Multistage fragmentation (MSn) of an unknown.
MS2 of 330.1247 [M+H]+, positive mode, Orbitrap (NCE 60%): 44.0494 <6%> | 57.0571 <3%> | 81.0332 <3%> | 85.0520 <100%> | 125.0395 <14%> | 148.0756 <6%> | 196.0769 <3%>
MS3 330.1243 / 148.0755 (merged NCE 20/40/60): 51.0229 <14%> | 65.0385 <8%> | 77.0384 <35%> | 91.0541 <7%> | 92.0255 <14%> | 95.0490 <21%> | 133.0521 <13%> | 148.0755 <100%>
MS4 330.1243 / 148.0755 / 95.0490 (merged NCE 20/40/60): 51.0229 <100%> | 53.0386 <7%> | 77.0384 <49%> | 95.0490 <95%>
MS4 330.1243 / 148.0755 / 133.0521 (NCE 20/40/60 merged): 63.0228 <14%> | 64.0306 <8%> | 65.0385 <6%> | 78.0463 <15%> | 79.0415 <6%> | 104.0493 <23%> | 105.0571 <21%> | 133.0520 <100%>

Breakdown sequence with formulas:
C17H17FN3O3+, minus C8H7FN2O2 gives C9H10NO+, minus C3H3N gives C6H7O+
C17H17FN3O3+, minus C8H7FN2O2 gives C9H10NO+, minus CH3 gives C8H7NO+
FORMULA	C17H16FN3O3
SMILES	O=C(COc1ccccc1F)NCCn1cc(-c2ccoc2)cn1
